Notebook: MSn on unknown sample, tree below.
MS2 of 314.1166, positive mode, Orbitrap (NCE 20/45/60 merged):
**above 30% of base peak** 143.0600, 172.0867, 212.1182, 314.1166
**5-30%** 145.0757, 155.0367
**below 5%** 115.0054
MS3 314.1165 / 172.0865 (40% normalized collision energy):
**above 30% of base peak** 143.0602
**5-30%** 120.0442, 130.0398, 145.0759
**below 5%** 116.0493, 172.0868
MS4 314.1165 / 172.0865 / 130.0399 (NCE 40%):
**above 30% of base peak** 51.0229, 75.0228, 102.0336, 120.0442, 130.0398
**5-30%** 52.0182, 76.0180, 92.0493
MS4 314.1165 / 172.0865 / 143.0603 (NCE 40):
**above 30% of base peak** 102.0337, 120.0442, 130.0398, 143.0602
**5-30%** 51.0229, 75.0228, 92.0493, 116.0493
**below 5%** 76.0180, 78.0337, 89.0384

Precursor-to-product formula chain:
C16H17ClN5+, minus C6H7ClN2 gives C10H10N3+, minus C3H6 gives C7H4N3+
C16H17ClN5+, minus C6H7ClN2 gives C10H10N3+, minus CH3N gives C9H7N2+
Q: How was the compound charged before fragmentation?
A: [M+H]+
Q: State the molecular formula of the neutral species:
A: C16H16ClN5
Q: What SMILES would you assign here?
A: n1(CC2CN(c3nc4ccccc4nc3C)C2)cc(Cl)cn1
